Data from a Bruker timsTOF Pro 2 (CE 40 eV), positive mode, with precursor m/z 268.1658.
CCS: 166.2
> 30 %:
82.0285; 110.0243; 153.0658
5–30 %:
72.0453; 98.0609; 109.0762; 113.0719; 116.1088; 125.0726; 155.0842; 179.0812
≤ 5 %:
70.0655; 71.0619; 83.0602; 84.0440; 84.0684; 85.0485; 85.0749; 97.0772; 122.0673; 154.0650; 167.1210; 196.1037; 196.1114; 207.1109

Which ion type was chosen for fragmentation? [M+H]+. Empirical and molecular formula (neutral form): C13H21N3O3. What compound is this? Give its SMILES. CCC(CO)N1CCN(C(=O)c2cc(C)no2)CC1.
